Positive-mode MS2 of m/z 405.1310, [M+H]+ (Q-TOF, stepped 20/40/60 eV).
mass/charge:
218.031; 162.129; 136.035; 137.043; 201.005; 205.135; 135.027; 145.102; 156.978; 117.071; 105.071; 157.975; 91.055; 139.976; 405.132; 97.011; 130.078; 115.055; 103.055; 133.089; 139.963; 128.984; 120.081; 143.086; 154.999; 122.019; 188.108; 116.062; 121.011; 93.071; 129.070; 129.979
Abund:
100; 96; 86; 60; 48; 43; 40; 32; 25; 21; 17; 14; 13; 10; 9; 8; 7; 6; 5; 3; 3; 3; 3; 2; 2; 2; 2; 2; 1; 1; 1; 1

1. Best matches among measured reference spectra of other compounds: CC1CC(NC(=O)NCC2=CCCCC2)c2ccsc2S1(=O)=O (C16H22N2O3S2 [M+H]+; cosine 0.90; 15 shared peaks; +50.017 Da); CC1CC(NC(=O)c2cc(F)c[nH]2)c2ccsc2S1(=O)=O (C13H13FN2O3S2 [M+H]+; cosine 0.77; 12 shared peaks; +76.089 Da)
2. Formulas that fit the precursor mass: C15H27F2O6PS (+0.8 ppm), C20H24N2O3S2 (+2.2 ppm), C16H24N2O8S (-4.0 ppm), C12H27Cl2N6O3P (-5.5 ppm), C16H28Cl2F2N2OS (-7.5 ppm); 185 CHNOPSFCl formulas within 10 ppm
3. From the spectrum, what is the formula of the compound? C20H24N2O3S2
4. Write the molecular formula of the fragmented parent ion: C20H25N2O3S2+
5. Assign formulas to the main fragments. 218.031 C8H12NO2S2+; 205.135 C12H17N2O+; 201.005 C8H9O2S2+; 162.129 C11H16N+; 145.102 C11H13+; 137.043 C8H9S+; 136.035 C8H8S+; 135.027 C8H7S+
6. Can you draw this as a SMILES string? Cc1ccccc1C1(CNC(=O)NC2CC(C)S(=O)(=O)c3sccc32)CC1
